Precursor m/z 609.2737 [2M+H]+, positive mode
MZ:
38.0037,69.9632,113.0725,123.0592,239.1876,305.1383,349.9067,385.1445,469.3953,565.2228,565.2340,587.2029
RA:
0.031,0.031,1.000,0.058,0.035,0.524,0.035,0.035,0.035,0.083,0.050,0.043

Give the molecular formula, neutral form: C15H17FN4O2
Can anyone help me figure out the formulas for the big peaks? 123.0592 C8H8F+; 113.0725 C5H9N2O+; 38.0037 C2N+
Give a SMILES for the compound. Cc1cc(F)ccc1Cc1noc(CN2CCNC(=O)C2)n1
MS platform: Bruker timsTOF Pro 2
Energy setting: stepped 20/40/60 eV
CCS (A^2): 221.6
